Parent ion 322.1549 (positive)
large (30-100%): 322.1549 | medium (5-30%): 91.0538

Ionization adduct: [M+H]+. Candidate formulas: C19H19N3O2 (-0.3 ppm), C12H24F4NO2P (-1.4 ppm), C12H19N9S (-2.5 ppm), C8H22ClF2N7O2 (-4.8 ppm); 17 CHNOPSFCl formulas within 5 ppm. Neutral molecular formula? C19H19N3O2. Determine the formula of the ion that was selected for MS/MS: C19H20N3O2+. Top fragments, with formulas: 91.0538 C7H7+. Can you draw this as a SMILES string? O=C(COCc1ccccc1)N1CC(n2cnc3ccccc32)C1. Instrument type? Orbitrap ID-X. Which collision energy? 20% (normalized).
